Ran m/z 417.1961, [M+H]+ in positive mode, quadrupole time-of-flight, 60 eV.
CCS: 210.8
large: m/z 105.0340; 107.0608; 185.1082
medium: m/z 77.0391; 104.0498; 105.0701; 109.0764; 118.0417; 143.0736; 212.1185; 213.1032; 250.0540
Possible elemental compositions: C13H27ClF6N6 (-0.4 ppm), C21H28N4O3S (+1.5 ppm), C15H33FN4O4S2 (-9.4 ppm); 126 CHNOPSFCl formulas within 10 ppm. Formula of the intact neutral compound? C21H28N4O3S. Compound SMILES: Cc1cc(C)n(Cc2ccc(C(=O)NC3CS(=O)(=O)CC3N3CCCC3)cc2)n1. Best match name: 4-[(3,5-dimethyl-1H-pyrazol-1-yl)methyl]-N-[1,1-dioxo-4-(pyrrolidin-1-yl)-1lambda6-thiolan-3-yl]benzamide.
